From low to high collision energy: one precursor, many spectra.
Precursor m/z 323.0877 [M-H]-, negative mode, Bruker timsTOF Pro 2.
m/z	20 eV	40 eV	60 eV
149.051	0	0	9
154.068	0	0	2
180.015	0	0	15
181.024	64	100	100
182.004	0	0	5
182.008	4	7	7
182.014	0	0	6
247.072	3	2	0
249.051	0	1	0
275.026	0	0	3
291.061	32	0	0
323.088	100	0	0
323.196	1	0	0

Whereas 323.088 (C15H16FN2O3S-) is the most intense fragment under gentle conditions, 181.024 (C8H6FN2S-) prevails under harsh ones.
Formula	C15H17FN2O3S
Smiles	O=C(CC(C)CC(=O)OC)Nc1nc2c(C)c(F)ccc2s1
Name	methyl 4-[(5-fluoro-4-methyl-1,3-benzothiazol-2-yl)carbamoyl]-3-methylbutanoate
